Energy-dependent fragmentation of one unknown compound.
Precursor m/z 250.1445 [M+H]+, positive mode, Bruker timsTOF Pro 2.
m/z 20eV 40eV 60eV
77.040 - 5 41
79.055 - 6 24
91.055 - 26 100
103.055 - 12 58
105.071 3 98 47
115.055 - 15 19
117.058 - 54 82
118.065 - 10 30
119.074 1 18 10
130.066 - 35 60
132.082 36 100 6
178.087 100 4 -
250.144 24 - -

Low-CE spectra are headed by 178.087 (C10H12NO2+); high-CE spectra are headed by 91.055 (C7H7+).
1. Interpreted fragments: 178.087 C10H12NO2+, 132.082 C9H10N+, 130.066 C9H8N+, 119.074 C8H9N+, 118.065 C8H8N+, 117.058 C8H7N+, 115.055 C9H7+, 105.071 C8H9+
2. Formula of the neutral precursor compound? C14H19NO3
3. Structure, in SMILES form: CC1(C)COC(c2ccccc2)CN1CC(=O)O
